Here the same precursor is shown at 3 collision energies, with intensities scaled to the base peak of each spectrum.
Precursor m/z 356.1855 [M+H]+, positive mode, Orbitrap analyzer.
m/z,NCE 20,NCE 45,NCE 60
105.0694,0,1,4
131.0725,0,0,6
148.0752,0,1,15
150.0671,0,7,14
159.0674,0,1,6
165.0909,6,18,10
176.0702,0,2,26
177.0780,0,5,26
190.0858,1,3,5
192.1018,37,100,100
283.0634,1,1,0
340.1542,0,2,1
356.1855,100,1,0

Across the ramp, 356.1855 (C21H26NO4+) is the base peak at the low end and 192.1018 (C11H14NO2+) at the high end.
Assigned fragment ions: 192.1018 C11H14NO2+; 177.0780 C10H11NO2+; 176.0702 C10H10NO2+; 165.0909 C10H13O2+; 150.0671 C9H10O2+; 148.0752 C9H10NO+. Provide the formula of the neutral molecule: C21H25NO4. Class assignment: Protoberberine alkaloids and derivatives. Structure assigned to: Rotundine. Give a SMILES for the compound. O(C)c1c(OC)ccc2c1CN1CCc3cc(OC)c(OC)cc3C1C2. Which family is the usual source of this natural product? Papaveraceae.
